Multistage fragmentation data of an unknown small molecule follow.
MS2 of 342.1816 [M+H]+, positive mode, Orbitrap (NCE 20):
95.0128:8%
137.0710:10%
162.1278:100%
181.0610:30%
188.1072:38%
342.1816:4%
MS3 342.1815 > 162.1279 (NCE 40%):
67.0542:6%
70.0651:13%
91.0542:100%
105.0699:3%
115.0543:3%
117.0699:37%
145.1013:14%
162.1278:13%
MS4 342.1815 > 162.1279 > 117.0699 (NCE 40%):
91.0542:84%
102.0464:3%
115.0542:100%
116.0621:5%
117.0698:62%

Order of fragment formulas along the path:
C19H24N3O3+ -(C8H8N2O3)-> C11H16N+ -(C2H7N)-> C9H9+
Molecular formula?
C19H23N3O3
Structure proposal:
O=C(NCCNC(=O)N1CCCC1Cc1ccccc1)c1ccco1
